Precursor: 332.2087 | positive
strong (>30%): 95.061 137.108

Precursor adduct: [M+H]+
Mass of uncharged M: 331.2008
Deduce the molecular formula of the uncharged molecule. C17H25N5O2
Assign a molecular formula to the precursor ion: C17H26N5O2+
Identify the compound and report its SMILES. Cc1nnc(C23COCC2CN(Cc2cn(C(C)C)nc2C)C3)o1
Which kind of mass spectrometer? Bruker timsTOF Pro 2
Collision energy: 40 eV
CCS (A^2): 182.5
